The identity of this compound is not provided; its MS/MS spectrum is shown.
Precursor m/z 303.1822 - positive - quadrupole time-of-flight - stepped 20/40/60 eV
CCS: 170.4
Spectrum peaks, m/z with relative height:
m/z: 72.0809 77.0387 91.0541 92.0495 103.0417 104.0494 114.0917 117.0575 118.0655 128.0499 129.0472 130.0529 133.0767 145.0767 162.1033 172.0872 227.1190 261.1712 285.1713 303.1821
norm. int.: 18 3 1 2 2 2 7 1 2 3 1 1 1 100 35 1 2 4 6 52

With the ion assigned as [M+H]+, the free molecule has mass 303.1822 - 1.0073 = 302.1749.
For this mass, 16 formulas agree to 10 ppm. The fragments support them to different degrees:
C16H22N4O2 +2.1 ppm, 99%
C9H19FN10O +7.2 ppm, 47%
C11H20F2N8 -9.8 ppm, 36%
The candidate C16H22N4O2 wins on explained fragment intensity; error +2.1 ppm, RDBE 8.
Here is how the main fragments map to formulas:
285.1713 C16H21N4O+, loss of water (H2O)
261.1712 C14H21N4O+, loss of ketene (C2H2O)
162.1033 C9H12N3+, loss of C7H11NO2
145.0767 C9H9N2+, loss of C7H14N2O2
114.0917 C6H12NO+, loss of C10H11N3O
72.0809 C4H10N+, loss of C12H13N3O2; valine immonium
Fragment-to-structure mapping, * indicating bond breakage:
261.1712 *NC(C(=O)NCc1nc2ccccc2n1C)C(C)C
162.1033 *NCc1nc2ccccc2n1C
145.0767 *Cc1nc2ccccc2n1C
114.0917 *C(NC(C)=O)C(C)C
The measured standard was 2-acetamido-3-methyl-N-[(1-methyl-1H-1,3-benzodiazol-2-yl)methyl]butanamide (C16H22N4O2), SMILES CC(=O)NC(C(=O)NCc1nc2ccccc2n1C)C(C)C.
